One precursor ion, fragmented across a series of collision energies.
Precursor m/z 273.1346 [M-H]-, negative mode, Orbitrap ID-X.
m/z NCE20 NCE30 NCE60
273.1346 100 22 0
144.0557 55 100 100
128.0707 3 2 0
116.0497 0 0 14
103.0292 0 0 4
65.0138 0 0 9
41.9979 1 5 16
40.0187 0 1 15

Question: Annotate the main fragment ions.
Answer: 41.9979 CNO-, 40.0187 C2H2N-
Question: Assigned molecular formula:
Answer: C14H18N4O2
Question: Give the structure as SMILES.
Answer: C(C)(C)C(CO)NC(=O)c1cc(-c2ccncc2)n[nH]1
